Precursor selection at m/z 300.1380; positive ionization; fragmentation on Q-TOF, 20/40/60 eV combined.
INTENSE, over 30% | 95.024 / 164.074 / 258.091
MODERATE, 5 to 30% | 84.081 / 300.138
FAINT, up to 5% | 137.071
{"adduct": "[M+H]+", "candidate_formulas": "C13H21N3O3S (+1.2 ppm), C11H23FNO5P (+3.1 ppm), C8H16F3N7O2 (-3.5 ppm), C9H23ClN5O2P (+9.8 ppm); 31 CHNOPSFCl formulas within 10 ppm", "formula": "C13H21N3O3S", "fragments": "258.091 C10H16N3O3S+, 164.074 C6H14NO2S+, 95.024 C4H3N2O+", "groups": "amide; sulfone; pyrrolidine; pyrazole", "name": "5-[3-(methanesulfonylmethyl)pyrrolidine-1-carbonyl]-1-(propan-2-yl)-1H-pyrazole", "smiles": "CC(C)n1nccc1C(=O)N1CCC(CS(C)(=O)=O)C1"}
